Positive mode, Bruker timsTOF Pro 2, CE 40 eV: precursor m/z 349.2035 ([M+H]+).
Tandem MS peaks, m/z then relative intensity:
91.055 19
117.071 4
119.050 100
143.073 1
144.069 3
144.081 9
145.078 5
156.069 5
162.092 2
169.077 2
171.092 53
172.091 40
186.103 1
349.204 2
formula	C21H24N4O
groups	amide, secondary amine, benzene ring, imidazole
smiles	CC(NCc1cccc(C(=O)N(C)C)c1)c1ccc(-n2ccnc2)cc1
name	3-[({1-[4-(1H-imidazol-1-yl)phenyl]ethyl}amino)methyl]-N,N-dimethylbenzamide
